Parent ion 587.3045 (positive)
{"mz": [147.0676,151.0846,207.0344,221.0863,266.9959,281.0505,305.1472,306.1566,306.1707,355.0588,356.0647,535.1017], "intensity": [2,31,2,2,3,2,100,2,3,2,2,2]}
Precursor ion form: [2M+Na]+. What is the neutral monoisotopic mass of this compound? 282.1580. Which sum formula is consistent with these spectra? C14H22N2O4. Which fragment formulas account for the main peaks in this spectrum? 305.1472 C14H22N2NaO4+, 151.0846 C6H12N2NaO+. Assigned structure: NC(=O)C1CCCN(C(=O)C2CCCC(C(=O)O)C2)C1. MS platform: Bruker timsTOF Pro 2. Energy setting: stepped 20/40/60 eV. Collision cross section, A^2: 230.2.
